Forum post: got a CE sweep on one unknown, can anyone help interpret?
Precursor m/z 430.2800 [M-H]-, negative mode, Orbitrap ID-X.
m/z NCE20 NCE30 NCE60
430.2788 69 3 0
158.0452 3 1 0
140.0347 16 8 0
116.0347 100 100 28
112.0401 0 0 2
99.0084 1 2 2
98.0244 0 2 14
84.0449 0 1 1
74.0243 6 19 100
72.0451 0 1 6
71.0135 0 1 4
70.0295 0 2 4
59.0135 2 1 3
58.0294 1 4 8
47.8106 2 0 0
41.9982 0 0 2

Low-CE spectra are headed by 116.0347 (C4H6NO3-); high-CE spectra are headed by 74.0243 (C2H4NO2-).
{"fragments": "140.0347 C6H6NO3-, 116.0347 C4H6NO3-, 98.0244 C4H4NO2-, 74.0243 C2H4NO2-", "formula": "C22H41NO7", "class": "Ceramides", "np_class": "Fatty acids / Sphingolipids", "smiles": "CCCCCCC(O)CCCCCCC=CC(O)C(O)C(O)C(NC(C)=O)C(=O)O", "name": "Sphingofungin D", "main_family": "Trichocomaceae"}
